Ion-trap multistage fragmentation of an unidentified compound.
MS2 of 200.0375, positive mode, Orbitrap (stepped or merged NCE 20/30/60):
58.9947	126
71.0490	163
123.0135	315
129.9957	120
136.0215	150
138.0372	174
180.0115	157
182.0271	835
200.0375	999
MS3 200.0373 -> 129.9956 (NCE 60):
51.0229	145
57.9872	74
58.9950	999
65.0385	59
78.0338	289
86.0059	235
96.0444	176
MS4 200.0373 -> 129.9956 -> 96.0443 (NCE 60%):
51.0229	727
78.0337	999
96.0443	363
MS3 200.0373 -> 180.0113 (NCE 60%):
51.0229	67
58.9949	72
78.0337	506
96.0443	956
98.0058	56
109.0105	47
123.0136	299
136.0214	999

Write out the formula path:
C8H10NO3S+ -(C4H6O)-> C4H4NO2S+
C8H10NO3S+ -(H4O)-> C8H6NO2S+
{"adduct": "[M+H]+", "formula": "C8H9NO3S", "smiles": "O=C(O)c1cnc(C2CCCO2)s1"}
